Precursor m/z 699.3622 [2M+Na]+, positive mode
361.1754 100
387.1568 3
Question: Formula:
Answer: C18H22N6O
Question: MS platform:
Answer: Bruker timsTOF Pro 2
Question: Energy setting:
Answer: 40 eV
Question: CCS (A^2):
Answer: 246.7
